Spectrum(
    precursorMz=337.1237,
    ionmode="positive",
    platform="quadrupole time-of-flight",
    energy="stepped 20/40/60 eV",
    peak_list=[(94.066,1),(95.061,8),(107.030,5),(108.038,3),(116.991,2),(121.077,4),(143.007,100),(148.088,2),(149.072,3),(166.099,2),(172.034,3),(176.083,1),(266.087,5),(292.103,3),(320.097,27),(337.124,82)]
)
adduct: [M+H]+
formula: C16H18ClFN4O
smiles: c1(C2CN(Cc3c(F)cccc3Cl)CC2C(N)=O)cnn(C)c1
